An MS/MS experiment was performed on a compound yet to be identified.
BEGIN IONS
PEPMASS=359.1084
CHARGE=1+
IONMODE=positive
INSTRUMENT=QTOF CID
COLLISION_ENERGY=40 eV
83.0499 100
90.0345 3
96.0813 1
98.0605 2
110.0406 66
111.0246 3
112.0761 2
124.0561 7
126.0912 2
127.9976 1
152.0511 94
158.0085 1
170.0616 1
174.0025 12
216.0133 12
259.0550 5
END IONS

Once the [M+H]+ adduct is accounted for, M = 359.1084 - 1.0073 = 358.1011 Da.
Got 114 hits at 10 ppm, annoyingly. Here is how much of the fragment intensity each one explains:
C9H23N6O3PS2 +0.2 ppm, 99%
C15H17ClF2N4O2 +0.9 ppm, 99%
C14H17F2N4O3P +1.4 ppm, 100%
C13H13F3N6O3 +2.8 ppm, 100%
C15H19FN2O5S +3.5 ppm, 100%
Explained-intensity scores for C15H19FN2O5S and C13H13F3N6O3 are indistinguishable; the molecular formula is C15H19FN2O5S (+3.5 ppm, RDBE 7).
So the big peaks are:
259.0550 C10H12FN2O3S+, loss of C5H8O2
216.0133 C8H7FNO3S+, loss of C7H13NO2
174.0025 C6H5FNO2S+, loss of C9H15NO3
152.0511 C8H7FNO+, loss of C7H13NO4S
124.0561 C7H7FN+, loss of C8H13NO5S
110.0406 C6H5FN+, loss of C9H15NO5S
83.0499 C5H7O+, loss of C10H13FN2O4S
Observed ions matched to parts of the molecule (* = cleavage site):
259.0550 *CCN(*)S(=O)(=O)c1ccc(F)c(NC(C)=O)c1
216.0133 *S(=O)(=O)c1ccc(F)c(NC(C)=O)c1
174.0025 *Nc1cc(S(*)(=O)=O)ccc1F
152.0511 *c1ccc(F)c(NC(C)=O)c1
The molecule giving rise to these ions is CC(=O)Nc1cc(S(=O)(=O)N2CCOCC23CCOC3)ccc1F (C15H19FN2O5S).
